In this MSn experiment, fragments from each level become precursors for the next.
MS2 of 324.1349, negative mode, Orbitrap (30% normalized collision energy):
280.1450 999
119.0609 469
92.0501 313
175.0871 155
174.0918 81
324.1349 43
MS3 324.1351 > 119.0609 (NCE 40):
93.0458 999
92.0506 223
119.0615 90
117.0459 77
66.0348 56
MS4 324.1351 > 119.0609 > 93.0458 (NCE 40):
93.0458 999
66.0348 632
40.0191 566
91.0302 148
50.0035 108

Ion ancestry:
C18H18N3O3- -(C11H11NO3)-> C7H7N2- -(C2H2)-> C5H5N2-
- Which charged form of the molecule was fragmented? [M-H]-
- State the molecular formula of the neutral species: C18H19N3O3
- Canonical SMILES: O=C(O)c1cccc(N2CCCC(C(=O)Nc3ccccc3)C2)n1
